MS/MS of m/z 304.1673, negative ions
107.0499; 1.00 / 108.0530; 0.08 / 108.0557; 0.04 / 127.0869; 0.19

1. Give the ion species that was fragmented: [M-H]-
2. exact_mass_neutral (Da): 305.1739
3. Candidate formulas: C16H23N3O3 (+2.1 ppm), C14H25F2N3S (+2.8 ppm), C9H20FN9O2 (+7.1 ppm), C13H27N3O3S (-9.0 ppm); 15 CHNOPSFCl formulas within 10 ppm
4. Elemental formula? C16H23N3O3
5. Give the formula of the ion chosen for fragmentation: C16H22N3O3-
6. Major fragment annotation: 127.0869 C6H11N2O-, 107.0499 C7H7O-
7. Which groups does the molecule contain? amide, urea, benzene ring, piperidine
8. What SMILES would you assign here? Cc1cccc(OCCNC(=O)N2CCCC(C(N)=O)C2)c1
9. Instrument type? Bruker timsTOF Pro 2
10. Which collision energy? 20/40/60 eV combined
11. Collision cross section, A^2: 178.1
